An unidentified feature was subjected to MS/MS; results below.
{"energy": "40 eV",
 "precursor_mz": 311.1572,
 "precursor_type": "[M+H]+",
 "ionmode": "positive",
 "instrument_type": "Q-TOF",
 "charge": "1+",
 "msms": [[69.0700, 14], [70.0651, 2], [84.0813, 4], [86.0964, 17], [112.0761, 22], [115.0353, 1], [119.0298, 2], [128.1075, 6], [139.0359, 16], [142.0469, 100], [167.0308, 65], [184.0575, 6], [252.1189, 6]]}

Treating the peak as [M+H]+ leaves a neutral of 311.1572 - 1.0073 = 310.1499 Da.
Q: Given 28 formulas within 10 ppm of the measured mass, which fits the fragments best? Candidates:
C11H26N4O2S2 +0.7 ppm, 66%
C16H20F2N2O2 +2.1 ppm, 97%
C9H17F3N8O +7.0 ppm, 66%
Top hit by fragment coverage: C16H20F2N2O2 [+2.1 ppm, RDBE 7]
Main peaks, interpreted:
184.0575 C9H8F2NO+, loss of C7H13NO
167.0308 C9H5F2O+, loss of C7H16N2O
142.0469 C7H6F2N+, loss of C9H15NO2
139.0359 C8H5F2+, loss of C8H16N2O2
112.0761 C6H10NO+, loss of C10H11F2NO
86.0964 C5H12N+, loss of C11H9F2NO2
69.0700 C5H9+, loss of C11H12F2N2O2
Pieces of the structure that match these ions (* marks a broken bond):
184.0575 *C(NC(C)=O)c1ccc(F)cc1F
167.0308 *C(=O)CC(*)c1ccc(F)cc1F
142.0469 *NC(*)c1ccc(F)cc1F
139.0359 *CC(*)c1ccc(F)cc1F
With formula C16H20F2N2O2, the structure that explains the spectrum is CC(=O)NC(CC(=O)N1CCCC1C)c1ccc(F)cc1F.
Note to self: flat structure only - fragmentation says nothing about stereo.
